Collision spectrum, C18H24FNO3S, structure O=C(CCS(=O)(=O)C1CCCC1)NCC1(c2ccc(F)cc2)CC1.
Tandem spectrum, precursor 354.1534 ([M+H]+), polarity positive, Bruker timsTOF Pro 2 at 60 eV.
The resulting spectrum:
strong [30-100%]: m/z 109.045 / 121.045
medium [5-30%]: m/z 74.990 / 101.039 / 102.985 / 128.062 / 129.071 / 134.053 / 147.061 / 149.077 / 166.103
weak [0-5%]: m/z 83.030 / 127.055 / 133.046 / 135.052 / 137.064
